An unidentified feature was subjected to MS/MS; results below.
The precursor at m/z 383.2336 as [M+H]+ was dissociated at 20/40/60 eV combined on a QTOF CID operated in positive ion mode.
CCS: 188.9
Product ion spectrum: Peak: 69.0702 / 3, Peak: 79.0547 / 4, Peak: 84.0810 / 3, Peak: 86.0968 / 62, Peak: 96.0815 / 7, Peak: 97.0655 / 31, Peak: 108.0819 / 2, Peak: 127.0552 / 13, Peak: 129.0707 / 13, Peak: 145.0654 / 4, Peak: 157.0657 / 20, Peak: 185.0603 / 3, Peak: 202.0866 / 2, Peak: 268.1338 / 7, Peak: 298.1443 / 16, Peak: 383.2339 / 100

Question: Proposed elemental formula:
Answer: C23H30N2O3
Question: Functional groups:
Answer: amide; tertiary amine; benzene ring; piperidine
Question: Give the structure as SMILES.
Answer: O=C(COc1ccc2ccccc2c1)NCC1(N2CCCCC2)CCOCC1
